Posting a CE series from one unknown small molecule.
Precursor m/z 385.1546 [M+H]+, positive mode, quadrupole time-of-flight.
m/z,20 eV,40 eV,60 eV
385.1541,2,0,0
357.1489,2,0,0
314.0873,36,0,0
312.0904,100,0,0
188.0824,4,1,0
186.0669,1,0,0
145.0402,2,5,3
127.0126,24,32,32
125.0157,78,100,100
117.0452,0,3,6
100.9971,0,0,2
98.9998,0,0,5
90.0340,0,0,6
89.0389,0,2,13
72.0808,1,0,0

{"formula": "C19H21ClN6O", "smiles": "CN(C)CCN(Cc1ccc(Cl)cc1)C(=O)c1cccc(-n2cnnn2)c1"}
